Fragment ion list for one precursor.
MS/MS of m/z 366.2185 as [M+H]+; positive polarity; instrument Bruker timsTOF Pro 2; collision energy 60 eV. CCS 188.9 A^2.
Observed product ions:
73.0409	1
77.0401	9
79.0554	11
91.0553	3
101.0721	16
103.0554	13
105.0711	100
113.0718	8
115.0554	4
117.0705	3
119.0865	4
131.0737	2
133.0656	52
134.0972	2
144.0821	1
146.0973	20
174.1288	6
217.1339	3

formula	C22H27N3O2
name	1-(3,4-dihydro-2H-1-benzopyran-4-yl)-3-[3-(1,2,3,4-tetrahydroisoquinolin-2-yl)propyl]urea
smiles	O=C(NCCCN1CCc2ccccc2C1)NC1CCOc2ccccc21
